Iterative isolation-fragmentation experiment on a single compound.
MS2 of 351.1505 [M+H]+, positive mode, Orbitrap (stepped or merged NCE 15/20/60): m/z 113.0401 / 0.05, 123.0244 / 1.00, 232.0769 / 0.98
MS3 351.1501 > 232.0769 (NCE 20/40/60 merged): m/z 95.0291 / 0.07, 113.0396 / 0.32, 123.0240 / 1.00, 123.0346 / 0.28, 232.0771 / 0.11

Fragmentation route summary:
C21H20FN2O2+ -(C8H9N)-> C13H11FNO2+
FORMULA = C21H19FN2O2
SMILES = c1cccc2c1N(C(CNC(=O)c1cccc(F)c1)c1ccco1)CC2
